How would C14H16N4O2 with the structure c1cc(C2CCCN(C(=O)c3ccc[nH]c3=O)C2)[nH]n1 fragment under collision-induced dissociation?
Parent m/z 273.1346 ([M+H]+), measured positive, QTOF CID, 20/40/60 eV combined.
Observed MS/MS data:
mz <- c(66.0338, 70.0661, 81.0453, 83.0605, 94.0296, 122.0246, 123.0924, 135.0925, 152.1190, 178.0987, 255.1239, 273.1350)
intensity <- c(3, 6, 9, 8, 33, 100, 9, 9, 92, 4, 9, 83)
CCS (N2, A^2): 157.6
